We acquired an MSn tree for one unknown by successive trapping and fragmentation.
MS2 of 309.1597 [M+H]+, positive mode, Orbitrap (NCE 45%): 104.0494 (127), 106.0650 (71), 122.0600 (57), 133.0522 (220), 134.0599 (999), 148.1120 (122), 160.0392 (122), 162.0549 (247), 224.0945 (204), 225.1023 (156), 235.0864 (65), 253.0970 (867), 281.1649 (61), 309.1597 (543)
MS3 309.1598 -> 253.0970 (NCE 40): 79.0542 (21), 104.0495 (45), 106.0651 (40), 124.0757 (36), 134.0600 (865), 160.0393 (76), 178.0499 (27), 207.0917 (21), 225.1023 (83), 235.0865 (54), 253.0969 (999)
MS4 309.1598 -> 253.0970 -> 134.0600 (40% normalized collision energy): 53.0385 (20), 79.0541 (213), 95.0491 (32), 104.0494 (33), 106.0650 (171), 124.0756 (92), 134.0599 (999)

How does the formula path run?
C19H21N2O2+ -(C4H8)-> C15H13N2O2+ -(C7H5NO)-> C8H8NO+
Suggest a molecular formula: C19H20N2O2. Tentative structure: c1ccc(N(CCCC)C(=O)c2cc3nc(C)ccc3o2)cc1.
